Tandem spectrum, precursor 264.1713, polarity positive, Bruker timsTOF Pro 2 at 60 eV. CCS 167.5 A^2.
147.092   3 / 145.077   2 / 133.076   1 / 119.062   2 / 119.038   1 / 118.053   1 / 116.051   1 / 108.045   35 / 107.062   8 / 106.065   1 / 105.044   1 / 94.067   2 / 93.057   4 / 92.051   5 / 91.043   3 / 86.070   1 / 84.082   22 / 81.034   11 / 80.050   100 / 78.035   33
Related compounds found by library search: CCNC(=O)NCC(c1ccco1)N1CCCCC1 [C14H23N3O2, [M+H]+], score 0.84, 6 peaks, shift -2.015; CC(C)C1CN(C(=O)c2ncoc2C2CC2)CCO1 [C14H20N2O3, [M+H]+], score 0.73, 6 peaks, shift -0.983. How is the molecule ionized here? [M+H]+. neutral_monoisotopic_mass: 263.1634. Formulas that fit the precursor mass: C11H22FN3O3 (-1.9 ppm), C14H21N3O2 (+2.5 ppm), C9H22ClN7 (+5.7 ppm), C7H18FN9O (+8.3 ppm); 7 CHNOPSFCl formulas within 10 ppm. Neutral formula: C14H21N3O2. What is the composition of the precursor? C14H22N3O2+. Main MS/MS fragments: 108.045 C6H6NO+, 80.050 C5H6N+, 78.035 C5H4N+. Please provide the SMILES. CCC(C)C(=O)NCc1ccc(C(=O)N(C)C)nc1. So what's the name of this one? N,N-dimethyl-5-[(2-methylbutanamido)methyl]pyridine-2-carboxamide.
